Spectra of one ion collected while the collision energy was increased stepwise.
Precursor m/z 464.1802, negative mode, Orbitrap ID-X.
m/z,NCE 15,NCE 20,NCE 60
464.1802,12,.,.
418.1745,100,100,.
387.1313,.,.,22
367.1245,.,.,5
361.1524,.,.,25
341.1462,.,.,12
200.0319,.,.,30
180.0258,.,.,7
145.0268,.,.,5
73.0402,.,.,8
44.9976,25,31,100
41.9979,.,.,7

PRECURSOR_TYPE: [M+HCOO]-
Annotate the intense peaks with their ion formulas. 418.1745 C22H23F3N3O2-; 387.1313 C21H18F3N2O2-
Deduce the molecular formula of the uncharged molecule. C22H24F3N3O2
Structure, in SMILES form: FC(F)(F)c1ccc(CNC(=O)c2cccc(C3CCCN(C(=O)NC)C3)c2)cc1
Compound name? N-METHYL-3-[3-({[4-(TRIFLUOROMETHYL)PHENYL]METHYL}CARBAMOYL)PHENYL]PIPERIDINE-1-CARBOXAMIDE
